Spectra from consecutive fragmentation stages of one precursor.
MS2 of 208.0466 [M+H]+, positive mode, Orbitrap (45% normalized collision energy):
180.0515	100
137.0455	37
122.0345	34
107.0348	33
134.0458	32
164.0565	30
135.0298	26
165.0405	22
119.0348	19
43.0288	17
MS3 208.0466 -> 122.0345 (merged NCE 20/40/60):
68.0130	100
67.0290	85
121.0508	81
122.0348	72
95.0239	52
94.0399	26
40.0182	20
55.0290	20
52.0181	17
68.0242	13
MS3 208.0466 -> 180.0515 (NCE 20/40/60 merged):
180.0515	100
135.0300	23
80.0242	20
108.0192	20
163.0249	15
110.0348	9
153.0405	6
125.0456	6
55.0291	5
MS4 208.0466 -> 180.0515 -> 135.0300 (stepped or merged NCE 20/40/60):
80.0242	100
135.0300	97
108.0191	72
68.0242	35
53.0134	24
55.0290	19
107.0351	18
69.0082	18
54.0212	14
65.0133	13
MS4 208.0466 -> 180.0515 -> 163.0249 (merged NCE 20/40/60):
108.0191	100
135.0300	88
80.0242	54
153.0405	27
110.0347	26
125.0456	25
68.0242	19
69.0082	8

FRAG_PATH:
C7H6N5O3+ -(CO)-> C6H6N5O2+ -(CH3NO)-> C5H3N4O+
C7H6N5O3+ -(CO)-> C6H6N5O2+ -(H3N)-> C6H3N4O2+
FORMULA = C7H5N5O3
CLASS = Organoheterocyclic compounds > Pteridines and derivatives
SMILES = Nc1nc(=O)c2nc(C(=O)O)cnc2[nH]1
NAME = pterin-6-carboxylic acid
REPORTED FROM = Capsicum annuum
